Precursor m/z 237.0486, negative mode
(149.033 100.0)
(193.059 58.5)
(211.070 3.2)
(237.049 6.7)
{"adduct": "[M-H]-", "formula": "C8H9F3N2O3", "name": "1-(2-hydroxyethyl)-3-methyl-5-(trifluoromethyl)-1H-pyrazole-4-carboxylic acid", "smiles": "Cc1nn(CCO)c(C(F)(F)F)c1C(=O)O", "instrument": "Orbitrap ID-X", "collision_energy": "20% (normalized)"}
